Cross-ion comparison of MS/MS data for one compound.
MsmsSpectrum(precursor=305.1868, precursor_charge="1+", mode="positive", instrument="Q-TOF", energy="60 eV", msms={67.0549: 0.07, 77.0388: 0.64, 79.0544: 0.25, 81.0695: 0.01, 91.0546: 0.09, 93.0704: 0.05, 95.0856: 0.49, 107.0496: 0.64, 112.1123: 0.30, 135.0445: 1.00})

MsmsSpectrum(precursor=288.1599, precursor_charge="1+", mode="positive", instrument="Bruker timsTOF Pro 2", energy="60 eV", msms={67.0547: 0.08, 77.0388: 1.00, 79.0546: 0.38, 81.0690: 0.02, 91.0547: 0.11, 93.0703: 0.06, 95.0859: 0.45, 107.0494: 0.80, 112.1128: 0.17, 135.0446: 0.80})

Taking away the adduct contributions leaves 304.1795 from 305.1868 as [M+H]+; 304.1792 from 288.1599 as [M+H-NH3]+.
1. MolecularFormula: C17H24N2O3
2. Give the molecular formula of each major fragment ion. from the [M+H]+ precursor, 135.0445 C8H7O2+, 112.1123 C7H14N+, 107.0496 C7H7O+, 95.0856 C7H11+, 77.0388 C6H5+
3. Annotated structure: Cc1ccc(O)c(C(=O)NC(CC(N)=O)C2CCCCC2)c1
